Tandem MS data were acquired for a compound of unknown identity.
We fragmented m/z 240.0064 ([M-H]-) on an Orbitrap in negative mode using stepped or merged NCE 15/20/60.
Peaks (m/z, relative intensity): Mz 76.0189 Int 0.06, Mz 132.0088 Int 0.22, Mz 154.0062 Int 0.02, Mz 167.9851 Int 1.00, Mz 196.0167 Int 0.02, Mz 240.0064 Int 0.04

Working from [M-H]-: M = 240.0064 + 1.0073 = 241.0137 Da.
Filtering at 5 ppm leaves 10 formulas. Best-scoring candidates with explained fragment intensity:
C7H10F2NO2PS -0.5 ppm, 83%
C8H4FN3O5 +0.7 ppm, 21%
C9H8NO5P -1.4 ppm, 100%
C10H8ClNO4 -2.1 ppm, 100%
Fragment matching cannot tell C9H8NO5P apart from C10H8ClNO4; the correct formula is C10H8ClNO4 (-2.1 ppm, RDBE 7).
Fragment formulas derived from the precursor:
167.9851 C7H3ClNO2-, loss of C3H4O2
132.0088 C7H2NO2-, loss of C3H5ClO2
Here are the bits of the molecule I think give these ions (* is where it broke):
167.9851 *n1c(=O)oc2cc(Cl)ccc21
132.0088 *c1ccc2c(c1)oc(=O)n2*
Formula C10H8ClNO4 - structure O=C(O)CCn1c(=O)oc2cc(Cl)ccc21.
